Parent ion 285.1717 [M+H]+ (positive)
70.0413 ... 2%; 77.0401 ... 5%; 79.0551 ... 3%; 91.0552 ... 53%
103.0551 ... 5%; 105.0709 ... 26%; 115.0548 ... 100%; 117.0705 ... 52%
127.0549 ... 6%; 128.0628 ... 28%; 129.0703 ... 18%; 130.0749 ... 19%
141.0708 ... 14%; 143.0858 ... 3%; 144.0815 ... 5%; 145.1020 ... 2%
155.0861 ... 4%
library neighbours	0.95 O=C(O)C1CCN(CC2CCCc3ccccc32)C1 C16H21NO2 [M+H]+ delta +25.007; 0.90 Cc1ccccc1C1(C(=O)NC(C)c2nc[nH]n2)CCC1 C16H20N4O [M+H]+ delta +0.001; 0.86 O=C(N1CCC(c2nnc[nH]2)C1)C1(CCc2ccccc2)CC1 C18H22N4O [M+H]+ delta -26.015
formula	C16H20N4O
fragments	117.0705 C9H9+, 115.0548 C9H7+, 91.0552 C7H7+
rdbe	9
name	N-{[1-(2-methylphenyl)cyclopropyl]methyl}-2-(1H-1,2,4-triazol-1-yl)propanamide
smiles	c1ccc(C2(CNC(=O)C(C)n3cncn3)CC2)c(C)c1
instrument	Bruker timsTOF Pro 2
collision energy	60 eV
ccs	167.6
